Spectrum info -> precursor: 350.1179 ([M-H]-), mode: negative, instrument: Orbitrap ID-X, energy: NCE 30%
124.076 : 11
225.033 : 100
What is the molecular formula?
C16H21N3O4S
What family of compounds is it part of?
Benzenesulfonamides
Tentative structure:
CCC1=C(C)CN(C(=O)NCCc2ccc(S(N)(=O)=O)cc2)C1=O
